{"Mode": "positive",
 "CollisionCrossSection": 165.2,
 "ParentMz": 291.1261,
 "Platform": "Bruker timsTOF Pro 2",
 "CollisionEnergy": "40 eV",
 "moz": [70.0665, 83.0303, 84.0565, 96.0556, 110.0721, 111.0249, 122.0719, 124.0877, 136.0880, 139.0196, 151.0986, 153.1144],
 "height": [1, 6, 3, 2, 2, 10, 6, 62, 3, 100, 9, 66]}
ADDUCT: [M+H]+
FORMULA: C14H15FN4O2
SMILES: c1(C(=O)N2CCC(c3n[nH]c(C)n3)C2)ccc(F)cc1O
NAME: 5-fluoro-2-[3-(5-methyl-1H-1,2,4-triazol-3-yl)pyrrolidine-1-carbonyl]phenol
